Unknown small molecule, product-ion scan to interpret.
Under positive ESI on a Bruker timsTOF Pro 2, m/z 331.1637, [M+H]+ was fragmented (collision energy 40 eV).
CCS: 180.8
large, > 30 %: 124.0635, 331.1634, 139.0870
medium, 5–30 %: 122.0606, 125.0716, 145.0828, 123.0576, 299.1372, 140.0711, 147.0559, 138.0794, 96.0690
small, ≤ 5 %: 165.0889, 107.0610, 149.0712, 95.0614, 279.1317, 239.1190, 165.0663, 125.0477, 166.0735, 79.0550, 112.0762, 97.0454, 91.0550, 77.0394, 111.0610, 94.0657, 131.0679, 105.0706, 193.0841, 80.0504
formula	C16H21F3N2O2
smiles	COc1ccc(NC(=O)CC2CCC(C(F)(F)F)CC2)c(C)n1
name	N-(6-methoxy-2-methylpyridin-3-yl)-2-[4-(trifluoromethyl)cyclohexyl]acetamide
